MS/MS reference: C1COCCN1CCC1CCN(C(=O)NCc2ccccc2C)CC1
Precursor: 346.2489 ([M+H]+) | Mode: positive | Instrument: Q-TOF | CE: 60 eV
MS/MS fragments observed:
MZ | Abund | Ion
---: | ---: | ---:
67.0548 | 3.2 | C5H7+
70.0658 | 2.9 | C4H8N+
77.0390 | 8.3 | C6H5+
79.0547 | 7.2 | C6H7+
84.0810 | 3.2 | C5H10N+
95.0861 | 2.2 | C7H11+
100.0761 | 9.3 | C5H10NO+
103.0547 | 5.9 | C8H7+
105.0704 | 41.1 | C8H9+
112.1126 | 100.0 | C7H14N+
225.1599 | 4.0 | C12H21N2O2+
CCS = 176.8
